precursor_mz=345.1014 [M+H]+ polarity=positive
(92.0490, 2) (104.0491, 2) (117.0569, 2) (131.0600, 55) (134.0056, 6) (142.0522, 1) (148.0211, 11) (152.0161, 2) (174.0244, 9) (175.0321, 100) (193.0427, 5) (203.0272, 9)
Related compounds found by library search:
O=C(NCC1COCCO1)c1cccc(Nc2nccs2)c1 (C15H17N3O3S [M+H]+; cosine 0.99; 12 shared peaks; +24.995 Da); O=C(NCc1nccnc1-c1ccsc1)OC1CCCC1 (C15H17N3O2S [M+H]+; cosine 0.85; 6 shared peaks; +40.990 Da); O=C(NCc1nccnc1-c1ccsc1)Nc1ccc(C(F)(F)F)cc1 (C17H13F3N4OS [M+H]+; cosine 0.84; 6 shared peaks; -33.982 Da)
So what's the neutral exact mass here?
344.0943
Predicted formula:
C16H16N4O3S
Formula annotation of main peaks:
203.0272 C10H7N2OS+; 175.0321 C9H7N2S+; 131.0600 C8H7N2+
Structure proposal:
CCN(C(=O)c1cccc(Nc2nccs2)c1)C1CC(=O)NC1=O
Instrument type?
Orbitrap ID-X
Which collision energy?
NCE 60
